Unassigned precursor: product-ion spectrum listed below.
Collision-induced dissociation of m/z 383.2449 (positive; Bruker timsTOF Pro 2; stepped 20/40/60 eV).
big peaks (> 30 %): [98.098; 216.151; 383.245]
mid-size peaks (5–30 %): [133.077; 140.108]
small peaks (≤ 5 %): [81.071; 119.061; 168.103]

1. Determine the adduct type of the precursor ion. [M+H]+
2. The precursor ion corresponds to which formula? C22H31N4O2+
3. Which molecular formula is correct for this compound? C22H30N4O2
4. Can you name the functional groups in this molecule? amide; benzene ring; piperidine; imidazole
5. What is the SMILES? c12ccccc1n(CC1CCCN(C(=O)C3(NC(C)=O)CCCCC3)C1)cn2
